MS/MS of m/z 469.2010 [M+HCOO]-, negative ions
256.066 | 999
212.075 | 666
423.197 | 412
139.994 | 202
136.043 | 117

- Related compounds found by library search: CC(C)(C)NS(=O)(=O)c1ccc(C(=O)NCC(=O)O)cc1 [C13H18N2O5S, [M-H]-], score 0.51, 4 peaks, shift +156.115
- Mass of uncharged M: 424.2032
- Formula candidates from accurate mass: C23H29N4O2P (0.0 ppm), C21H32N2O5S (-0.9 ppm), C19H26F2N6O3 (-1.5 ppm), C17H32N2O10 (-6.8 ppm), C14H32ClF3N6OS (+6.8 ppm); 124 CHNOPSFCl formulas within 10 ppm
- State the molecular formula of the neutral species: C21H32N2O5S
- Molecular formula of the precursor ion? C22H33N2O7S-
- Neutral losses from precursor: CH2O2 (formic acid from the adduct) to 423.197
- Which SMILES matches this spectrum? CCN(CC)S(=O)(=O)c1ccc(C(=O)OCC(=O)NC2CCCC(C)C2C)cc1
- Instrument: Bruker timsTOF Pro 2
- Which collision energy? stepped 20/40/60 eV
- CCS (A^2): 210.9
